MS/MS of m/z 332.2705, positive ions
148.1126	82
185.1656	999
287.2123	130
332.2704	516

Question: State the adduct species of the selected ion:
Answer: [M+H]+
Question: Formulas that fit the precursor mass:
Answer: C18H38NO2P (-2.4 ppm), C20H33N3O (+2.6 ppm), C19H38ClNO (-2.9 ppm), C17H37N3OS (-7.6 ppm); 6 CHNOPSFCl formulas within 10 ppm
Question: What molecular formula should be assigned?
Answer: C20H33N3O
Question: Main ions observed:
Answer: 287.2123 C18H27N2O+; 185.1656 C10H21N2O+; 148.1126 C10H14N+
Question: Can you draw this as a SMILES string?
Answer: CN(C)CCC(NC(=O)N1CCc2ccccc2CC1)C(C)(C)C
Question: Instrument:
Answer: Bruker timsTOF Pro 2
Question: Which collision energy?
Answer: 20 eV
Question: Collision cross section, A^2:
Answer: 178.7
